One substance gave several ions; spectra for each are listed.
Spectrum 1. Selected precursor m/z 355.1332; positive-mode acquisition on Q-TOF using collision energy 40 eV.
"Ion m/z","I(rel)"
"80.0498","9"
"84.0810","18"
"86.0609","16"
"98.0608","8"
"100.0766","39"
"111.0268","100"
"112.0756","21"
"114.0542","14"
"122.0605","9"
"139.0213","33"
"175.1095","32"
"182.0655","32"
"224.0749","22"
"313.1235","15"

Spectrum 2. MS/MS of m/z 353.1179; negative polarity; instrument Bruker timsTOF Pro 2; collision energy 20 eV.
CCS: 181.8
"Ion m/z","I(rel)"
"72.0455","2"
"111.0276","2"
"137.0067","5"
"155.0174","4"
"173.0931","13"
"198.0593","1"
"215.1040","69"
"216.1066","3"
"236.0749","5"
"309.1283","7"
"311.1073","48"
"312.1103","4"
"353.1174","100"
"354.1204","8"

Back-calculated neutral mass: 354.1259 from 355.1332 as [M+H]+; 354.1252 from 353.1179 as [M-H]-.
- Determine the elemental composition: C16H22N2O5S
- Major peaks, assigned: from the [M+H]+ precursor, 182.0655 C9H12NOS+, 175.1095 C7H15N2O3+, 139.0213 C7H7OS+, 111.0268 C6H7S+, 100.0766 C5H10NO+
- Assigned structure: CC(=O)N(CC(=O)O)CC1CN(C(=O)Cc2ccc(C)s2)CCO1
